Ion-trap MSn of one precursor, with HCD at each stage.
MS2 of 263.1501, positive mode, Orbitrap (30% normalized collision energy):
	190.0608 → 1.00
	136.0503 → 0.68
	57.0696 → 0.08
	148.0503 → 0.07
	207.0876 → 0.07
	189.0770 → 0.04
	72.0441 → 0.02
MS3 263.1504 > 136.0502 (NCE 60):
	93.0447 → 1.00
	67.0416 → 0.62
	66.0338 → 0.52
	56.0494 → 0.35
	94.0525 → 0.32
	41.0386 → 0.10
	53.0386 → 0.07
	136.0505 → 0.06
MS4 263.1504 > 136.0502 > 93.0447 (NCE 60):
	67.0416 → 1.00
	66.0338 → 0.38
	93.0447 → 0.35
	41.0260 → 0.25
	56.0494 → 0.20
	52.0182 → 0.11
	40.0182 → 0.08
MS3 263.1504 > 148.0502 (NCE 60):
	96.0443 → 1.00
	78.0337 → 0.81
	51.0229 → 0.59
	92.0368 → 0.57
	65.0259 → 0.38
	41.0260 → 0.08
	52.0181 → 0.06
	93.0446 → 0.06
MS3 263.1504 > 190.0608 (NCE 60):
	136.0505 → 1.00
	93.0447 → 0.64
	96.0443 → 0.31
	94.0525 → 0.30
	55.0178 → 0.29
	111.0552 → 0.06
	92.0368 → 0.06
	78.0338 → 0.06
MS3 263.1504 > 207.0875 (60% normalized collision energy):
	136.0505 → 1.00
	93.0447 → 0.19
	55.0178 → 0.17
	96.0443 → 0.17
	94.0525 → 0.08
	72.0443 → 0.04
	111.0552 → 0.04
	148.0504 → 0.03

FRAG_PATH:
C13H19N4O2+ -(C7H13NO)-> C6H6N3O+ -(CHNO)-> C5H5N2+
C13H19N4O2+ -(C6H13NO)-> C7H6N3O+
C13H19N4O2+ -(C4H11N)-> C9H8N3O2+
C13H19N4O2+ -(C4H8)-> C9H11N4O2+
adduct	[M+H]+
formula	C13H18N4O2
smiles	CC(C)(C)NC(=O)CCn1nc2ccccn2c1=O
